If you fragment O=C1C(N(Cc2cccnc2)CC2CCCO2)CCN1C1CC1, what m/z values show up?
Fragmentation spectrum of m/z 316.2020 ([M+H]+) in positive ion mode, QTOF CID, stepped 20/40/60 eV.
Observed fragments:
tall, above 30% of base peak: 316.203 [C18H26N3O2+],223.144 [C12H19N2O2+],219.150 [C13H19N2O+],92.050 [C6H6N+] | medium, 5-30%: 232.145 [C13H18N3O+],207.150 [C12H19N2O+],135.092 [C8H11N2+],126.092 [C7H12NO+],94.066 [C6H8N+] | short, below 5%: 139.087 [C7H11N2O+],118.066 [C8H8N+],99.068 [C5H9NO+],96.081 [C6H10N+],85.065 [C5H9O+],70.066 [C4H8N+],65.039 [C5H5+]
CCS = 177.1
